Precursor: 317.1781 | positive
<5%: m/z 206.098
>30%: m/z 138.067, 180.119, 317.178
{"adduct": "[M+H]+", "formula": "C17H21FN4O", "fragments": "180.119 C11H15FN+; 138.067 C6H8N3O+", "smiles": "Cc1cc(NC(=O)N2CCCC2Cc2ccc(F)cc2)n(C)n1", "instrument": "Bruker timsTOF Pro 2", "collision_energy": "20 eV", "ccs": "171.7"}
